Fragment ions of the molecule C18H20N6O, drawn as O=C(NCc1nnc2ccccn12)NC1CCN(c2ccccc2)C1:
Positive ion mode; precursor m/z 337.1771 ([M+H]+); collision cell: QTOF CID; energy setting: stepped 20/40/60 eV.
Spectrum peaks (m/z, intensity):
337.178(15)[C18H21N6O+] 189.103(4)[C11H13N2O+] 175.062(32)[C8H7N4O+] 163.124(16)[C10H15N2+] 149.083(26)[C7H9N4+] 146.097(13)[C10H12N+] 144.082(3)[C10H10N+] 132.056(100)[C7H6N3+] 120.056(8)[C6H6N3+] 104.050(3)[C7H6N+] 78.035(10)[C5H4N+] 77.040(3)[C6H5+]
